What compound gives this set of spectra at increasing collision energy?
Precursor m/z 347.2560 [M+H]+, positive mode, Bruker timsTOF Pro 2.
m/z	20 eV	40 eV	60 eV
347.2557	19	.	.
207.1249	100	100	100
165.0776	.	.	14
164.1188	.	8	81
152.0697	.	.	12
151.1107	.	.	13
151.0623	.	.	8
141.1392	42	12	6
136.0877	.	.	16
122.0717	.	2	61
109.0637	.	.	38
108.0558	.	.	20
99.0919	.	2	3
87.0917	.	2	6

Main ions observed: 207.1249 C10H15N4O+; 165.0776 C7H9N4O+; 164.1188 C9H14N3+; 152.0697 C6H8N4O+; 141.1392 C8H17N2+; 136.0877 C7H10N3+; 122.0717 C6H8N3+; 108.0558 C5H6N3+
Formula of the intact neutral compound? C18H30N6O
Proposed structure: O=C(NCCc1nnc2n1CCCCC2)N1CCN(CC2CC2)CC1
Proper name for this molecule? 4-(cyclopropylmethyl)-N-(2-{5H,6H,7H,8H,9H-[1,2,4]triazolo[4,3-a]azepin-3-yl}ethyl)piperazine-1-carboxamide
